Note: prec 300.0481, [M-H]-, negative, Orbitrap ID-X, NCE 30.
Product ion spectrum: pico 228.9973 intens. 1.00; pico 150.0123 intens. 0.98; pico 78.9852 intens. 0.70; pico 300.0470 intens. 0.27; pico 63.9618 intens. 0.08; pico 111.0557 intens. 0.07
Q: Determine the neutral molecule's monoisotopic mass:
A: 301.0555
Q: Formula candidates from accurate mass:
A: C11H15N3O3S2 (-0.4 ppm), C9H15ClF2N3O2P (-1.6 ppm), C13H14Cl2FN3 (+1.6 ppm), C11H13ClFN5S (-3.5 ppm); 26 CHNOPSFCl formulas within 5 ppm
Q: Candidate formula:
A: C11H15N3O3S2
Q: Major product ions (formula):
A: 111.0557 C5H7N2O-, 78.9852 CH3O2S-, 63.9618 O2S-
Q: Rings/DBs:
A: 6
Q: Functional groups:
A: sulfonamide; thiophene
Q: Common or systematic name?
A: N-{2-METHYL-5-[5-(PROPAN-2-YL)-1,3,4-OXADIAZOL-2-YL]THIOPHEN-3-YL}METHANESULFONAMIDE
Q: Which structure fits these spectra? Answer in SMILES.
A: c1c(-c2nnc(C(C)C)o2)sc(C)c1NS(C)(=O)=O
